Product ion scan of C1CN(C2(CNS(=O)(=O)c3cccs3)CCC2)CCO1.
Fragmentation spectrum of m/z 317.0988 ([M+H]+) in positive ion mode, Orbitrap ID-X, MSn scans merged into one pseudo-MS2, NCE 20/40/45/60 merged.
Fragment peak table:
**s (over 30%)** 146.9566, 317.0991
**m (5 to 30%)** 55.0178, 67.0539, 82.9948, 88.0753, 98.9897, 230.0306
